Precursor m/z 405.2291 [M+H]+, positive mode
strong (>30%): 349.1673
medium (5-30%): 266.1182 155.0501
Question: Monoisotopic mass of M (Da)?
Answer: 404.2212
Question: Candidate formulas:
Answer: C21H29FN4O3 (-1.3 ppm), C24H28N4O2 (+1.5 ppm), C20H33FO7 (+2.0 ppm), C18H33ClN4O4 (+6.9 ppm), C15H35F2N4O2PS (+7.9 ppm); 77 CHNOPSFCl formulas within 10 ppm
Question: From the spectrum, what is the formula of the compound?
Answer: C24H28N4O2
Question: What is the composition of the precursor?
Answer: C24H29N4O2+
Question: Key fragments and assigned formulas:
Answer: 349.1673 C20H21N4O2+, 266.1182 C17H16NO2+, 155.0501 C11H7O+
Question: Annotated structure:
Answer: CC(C)(C)n1ccc(NC(=O)C2CCN(C(=O)c3cccc4ccccc34)CC2)n1
Question: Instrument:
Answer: Bruker timsTOF Pro 2
Question: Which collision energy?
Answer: 20 eV
Question: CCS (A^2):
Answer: 198.3
